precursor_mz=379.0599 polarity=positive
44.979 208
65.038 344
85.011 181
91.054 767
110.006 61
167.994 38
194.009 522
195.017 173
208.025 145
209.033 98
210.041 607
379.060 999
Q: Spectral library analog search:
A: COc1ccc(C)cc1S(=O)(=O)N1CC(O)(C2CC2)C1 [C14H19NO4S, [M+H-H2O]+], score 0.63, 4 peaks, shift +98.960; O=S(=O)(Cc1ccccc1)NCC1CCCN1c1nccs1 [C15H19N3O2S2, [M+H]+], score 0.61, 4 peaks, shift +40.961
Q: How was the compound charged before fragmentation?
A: [M+H]+
Q: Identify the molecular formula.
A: C17H18N2O2S3
Q: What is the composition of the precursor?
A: C17H19N2O2S3+
Q: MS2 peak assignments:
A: 210.041 C10H12NS2+, 194.009 C9H8NS2+, 91.054 C7H7+
Q: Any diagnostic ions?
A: 91.054 = benzyl/tropylium
Q: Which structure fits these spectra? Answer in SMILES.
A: s1cc(C(C)C)nc1-c1csc(S(=O)(=O)NCc2ccccc2)c1
Q: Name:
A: N-BENZYL-4-[4-(PROPAN-2-YL)-1,3-THIAZOL-2-YL]THIOPHENE-2-SULFONAMIDE
Q: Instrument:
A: Orbitrap ID-X, MSn scans merged into one pseudo-MS2
Q: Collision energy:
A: merged NCE 20/40/45/60
